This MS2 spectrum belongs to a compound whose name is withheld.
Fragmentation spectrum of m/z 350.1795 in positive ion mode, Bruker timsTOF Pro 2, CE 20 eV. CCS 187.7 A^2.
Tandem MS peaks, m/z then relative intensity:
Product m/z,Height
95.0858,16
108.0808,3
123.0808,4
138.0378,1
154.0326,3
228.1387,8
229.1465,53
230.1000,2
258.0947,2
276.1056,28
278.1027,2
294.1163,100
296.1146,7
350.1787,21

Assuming [M+H]+, what neutral mass results? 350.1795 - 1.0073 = 349.1722 Da.
We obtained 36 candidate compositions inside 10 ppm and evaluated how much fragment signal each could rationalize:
C12H27N7OS2 +1.1 ppm, 96%
C19H27NO3S +3.0 ppm, 96%
C13H28N5O2PS +6.0 ppm, 96%
In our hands C19H27NO3S and C12H27N7OS2 covered the product ions equally; we went with C19H27NO3S (+3.0 ppm, RDBE 7).
Taking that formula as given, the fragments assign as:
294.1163 C15H20NO3S+, loss of butene (C4H8)
276.1056 C15H18NO2S+, loss of C4H10O
229.1465 C15H19NO+, loss of C4H9O2S
228.1387 C15H18NO+, loss of C4H10O2S
95.0858 C7H11+, loss of C12H17NO3S
Each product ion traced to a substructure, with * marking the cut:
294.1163 *S(=O)(=O)Cc1cccc(NC(=O)CC2=CCCCC2)c1
229.1465 *Cc1cccc(NC(=O)CC2=CCCCC2)c1
228.1387 *Cc1cccc(NC(=O)CC2=CCCCC2)c1
95.0858 *CC1=CCCCC1
Result: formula C19H27NO3S, SMILES CC(C)(C)S(=O)(=O)Cc1cccc(NC(=O)CC2=CCCCC2)c1
